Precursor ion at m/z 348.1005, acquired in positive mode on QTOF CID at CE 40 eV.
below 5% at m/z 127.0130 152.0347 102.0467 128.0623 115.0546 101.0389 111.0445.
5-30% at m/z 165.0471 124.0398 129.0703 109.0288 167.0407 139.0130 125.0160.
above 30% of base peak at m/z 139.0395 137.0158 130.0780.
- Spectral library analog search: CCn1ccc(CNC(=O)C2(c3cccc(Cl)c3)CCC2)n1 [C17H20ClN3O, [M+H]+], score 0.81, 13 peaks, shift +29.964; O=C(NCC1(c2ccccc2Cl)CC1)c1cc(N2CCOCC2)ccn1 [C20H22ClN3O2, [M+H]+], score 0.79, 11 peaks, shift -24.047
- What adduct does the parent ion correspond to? [M+H]+
- Formula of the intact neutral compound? C18H18ClNO4
- Which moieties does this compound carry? ester; amide; methoxy; benzene ring; furan; aryl chloride
- Title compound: methyl 2-(3-{[1-(4-chlorophenyl)cyclobutyl]carbamoyl}furan-2-yl)acetate
- Structure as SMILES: COC(=O)Cc1occc1C(=O)NC1(c2ccc(Cl)cc2)CCC1
